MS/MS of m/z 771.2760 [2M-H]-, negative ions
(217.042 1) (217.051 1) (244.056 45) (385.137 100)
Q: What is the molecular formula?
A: C19H22N4O3S
Q: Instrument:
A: Bruker timsTOF Pro 2
Q: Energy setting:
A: 40 eV
Q: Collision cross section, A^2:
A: 283.5
